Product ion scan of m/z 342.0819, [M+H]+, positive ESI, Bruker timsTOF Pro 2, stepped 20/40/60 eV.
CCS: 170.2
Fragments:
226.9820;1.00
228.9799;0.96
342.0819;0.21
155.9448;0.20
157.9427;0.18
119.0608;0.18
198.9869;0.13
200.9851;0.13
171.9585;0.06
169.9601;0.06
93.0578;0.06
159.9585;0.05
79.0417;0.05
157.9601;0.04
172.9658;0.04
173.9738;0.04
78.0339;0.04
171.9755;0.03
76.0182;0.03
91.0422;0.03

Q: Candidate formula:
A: C14H20BrN3O2
Q: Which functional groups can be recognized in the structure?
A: amide; pyridine; aryl bromide
Q: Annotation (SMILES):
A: c1nc(N(C)C)c(C(=O)N2CCCOC(C)C2)cc1Br
